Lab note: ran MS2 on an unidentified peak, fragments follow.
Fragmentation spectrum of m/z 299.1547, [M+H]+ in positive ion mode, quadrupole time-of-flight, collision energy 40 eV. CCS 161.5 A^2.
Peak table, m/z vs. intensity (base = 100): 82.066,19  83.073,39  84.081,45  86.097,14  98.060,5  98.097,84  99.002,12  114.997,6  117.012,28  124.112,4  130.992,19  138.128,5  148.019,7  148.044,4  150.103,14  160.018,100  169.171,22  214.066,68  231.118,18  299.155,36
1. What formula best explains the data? C13H22N4O2S
2. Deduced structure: [nH]1ccnc1S(=O)(=O)N1CCCC1CN1CCCCC1
3. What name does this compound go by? 1-{[1-(1H-imidazole-2-sulfonyl)pyrrolidin-2-yl]methyl}piperidine
